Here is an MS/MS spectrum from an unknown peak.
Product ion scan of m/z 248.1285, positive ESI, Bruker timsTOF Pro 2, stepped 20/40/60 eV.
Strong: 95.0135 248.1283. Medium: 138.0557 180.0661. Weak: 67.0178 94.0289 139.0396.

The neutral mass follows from [M+H-H2O]+ as 248.1285 + 17.0033 = 265.1318 Da.
Against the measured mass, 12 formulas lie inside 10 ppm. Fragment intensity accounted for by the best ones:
C7H19N7O2S -1.2 ppm, 100%
C14H19NO4 +1.4 ppm, 100%
C9H20ClN5O2 +4.7 ppm, 99%
C8H20N5O3P +5.3 ppm, 100%
C7H16FN7O3 +7.3 ppm, 100%
Candidate C14H19NO4 preferred (+1.4 ppm, RDBE 6); candidates such as C7H19N7O2S achieve the same coverage only with more heteroatom kinds.
Top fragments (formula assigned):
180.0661 C9H10NO3+, loss of C5H8
138.0557 C7H8NO2+, loss of C7H10O
95.0135 C5H3O2+, loss of C9H15NO
Bond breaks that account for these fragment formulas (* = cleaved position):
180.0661 *C1COCCN1C(=O)c1ccoc1
138.0557 *CCN(*)C(=O)c1ccoc1
95.0135 *C(=O)c1ccoc1
Pretty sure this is O=C(c1ccoc1)N1CCOCC1C1CCCC1O - formula checks out as C14H19NO4.
